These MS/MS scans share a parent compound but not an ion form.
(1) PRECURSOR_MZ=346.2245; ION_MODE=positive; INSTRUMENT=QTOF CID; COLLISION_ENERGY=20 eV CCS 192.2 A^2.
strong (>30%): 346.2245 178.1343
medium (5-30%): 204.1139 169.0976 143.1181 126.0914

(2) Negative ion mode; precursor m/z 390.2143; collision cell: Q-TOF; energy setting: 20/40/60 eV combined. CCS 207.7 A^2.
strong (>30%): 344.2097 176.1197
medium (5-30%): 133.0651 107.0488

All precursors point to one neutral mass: 345.2172 from 346.2245 as [M+H]+; 345.2161 from 390.2143 as [M+HCOO]-.
Formula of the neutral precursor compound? C18H27N5O2. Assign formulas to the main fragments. from the [M+H]+ precursor, 204.1139 C11H14N3O+; 178.1343 C10H16N3+; 169.0976 C8H13N2O2+; 143.1181 C7H15N2O+; 126.0914 C7H12NO+. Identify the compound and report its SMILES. C1CCCN(c2ccc(NC(=O)NCCCN3CCCC3=O)cn2)C1.
